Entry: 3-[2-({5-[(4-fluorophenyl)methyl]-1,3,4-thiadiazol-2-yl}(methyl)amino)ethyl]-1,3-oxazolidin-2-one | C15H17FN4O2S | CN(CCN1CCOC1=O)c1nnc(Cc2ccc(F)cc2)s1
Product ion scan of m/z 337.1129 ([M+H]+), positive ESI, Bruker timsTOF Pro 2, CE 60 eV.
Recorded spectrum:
++ (5-30%): [71.9903 / 83.0292 / 86.0062 / 115.0328]
+++ (above 30% of base peak): [70.0654 / 109.0452 / 114.0556 / 134.0400]
Ion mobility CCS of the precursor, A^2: 177.9
